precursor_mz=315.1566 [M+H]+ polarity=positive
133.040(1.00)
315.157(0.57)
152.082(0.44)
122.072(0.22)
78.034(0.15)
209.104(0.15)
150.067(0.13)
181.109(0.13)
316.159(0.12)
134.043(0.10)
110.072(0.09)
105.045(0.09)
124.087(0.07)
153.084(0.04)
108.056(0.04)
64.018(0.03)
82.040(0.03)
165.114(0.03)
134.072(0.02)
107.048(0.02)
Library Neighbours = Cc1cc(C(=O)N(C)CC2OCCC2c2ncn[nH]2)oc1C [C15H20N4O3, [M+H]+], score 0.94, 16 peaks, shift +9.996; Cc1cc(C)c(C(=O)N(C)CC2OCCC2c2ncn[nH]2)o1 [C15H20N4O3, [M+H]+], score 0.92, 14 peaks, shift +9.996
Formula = C15H18N6O2
Smiles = N(C)(CC1OCCC1c1ncn[nH]1)C(=O)c1ccc(C#N)n1C
Instrument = Bruker timsTOF Pro 2
Collision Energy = stepped 20/40/60 eV
Ccs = 177.7
